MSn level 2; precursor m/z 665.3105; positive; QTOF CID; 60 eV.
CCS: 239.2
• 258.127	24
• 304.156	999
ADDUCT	[2M+H]+
FORMULA	C21H20N2O2
SMILES	Cc1nc(C)c(C(=O)N(c2ccccc2)C2Cc3ccccc3C2)o1
